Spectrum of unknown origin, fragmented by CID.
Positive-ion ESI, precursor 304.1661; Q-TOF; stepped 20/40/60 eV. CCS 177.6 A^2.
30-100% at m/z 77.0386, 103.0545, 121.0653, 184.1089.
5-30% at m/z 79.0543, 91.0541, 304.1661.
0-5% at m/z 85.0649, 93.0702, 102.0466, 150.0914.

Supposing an [M+H]+ ion, M works out to 304.1661 - 1.0073 = 303.1588 Da.
How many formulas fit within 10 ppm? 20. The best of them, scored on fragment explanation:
C9H21N9OS -0.5 ppm, 100%
C16H21N3O3 +1.8 ppm, 100%
C10H22N7O2P +5.2 ppm, 100%
C9H18FN9O2 +6.8 ppm, 100%
C14H20F3N3O +9.8 ppm, 84%
Parsimony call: C16H21N3O3 (+1.8 ppm, RDBE 8) beats C9H21N9OS, which covers the fragments equally but needs more heteroatom kinds.
MS2 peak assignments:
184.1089 C8H14N3O2+, loss of C8H8O
121.0653 C8H9O+, loss of C8H13N3O2
103.0545 C8H7+, loss of C8H15N3O3
79.0543 C6H7+, loss of C10H15N3O3
77.0386 C6H5+, loss of C10H17N3O3; phenyl
Explained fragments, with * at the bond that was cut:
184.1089 *NCc1noc(C2CCOCC2)n1
121.0653 *C(CO)c1ccccc1
103.0545 *CC(*)c1ccccc1
79.0543 *c1ccccc1
All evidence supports C16H21N3O3 with the connectivity OCC(NCc1noc(C2CCOCC2)n1)c1ccccc1.
